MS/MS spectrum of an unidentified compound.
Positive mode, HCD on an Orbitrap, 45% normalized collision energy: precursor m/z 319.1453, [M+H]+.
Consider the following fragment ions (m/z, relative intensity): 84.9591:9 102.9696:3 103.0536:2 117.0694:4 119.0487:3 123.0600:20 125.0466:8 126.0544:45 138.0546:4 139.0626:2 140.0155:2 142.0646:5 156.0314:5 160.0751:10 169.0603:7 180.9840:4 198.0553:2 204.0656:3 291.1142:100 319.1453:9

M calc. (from [M+H]+): 319.1453 - 1.0073 = 318.1380 Da
Got 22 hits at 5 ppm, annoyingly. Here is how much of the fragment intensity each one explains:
C17H19FN2O3 +0.2 ppm, 92%
C8H21F2N6O3P -0.2 ppm, 57%
C15H21F3N2S +0.8 ppm, 59%
C10H19FN8OS -2.0 ppm, 69%
C14H20F2N2O4 -3.4 ppm, 85%
The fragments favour C17H19FN2O3 (+0.2 ppm; RDBE 9).
Can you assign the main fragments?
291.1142 C15H16FN2O3+, loss of ethylene (C2H4)
169.0603 C7H9N2O3+, loss of C10H11F
156.0314 C9H4N2O+, loss of C8H16FO2
138.0546 C7H8NO2+, loss of C10H12FNO
126.0544 C6H8NO2+, loss of C11H12FNO
125.0466 C6H7NO2+, loss of C11H13FNO
123.0600 C8H8F+, loss of C9H12N2O3
Formula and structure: C17H19FN2O3; CCOc1cn(C)c(C(=O)NCCc2ccc(F)cc2)cc1=O
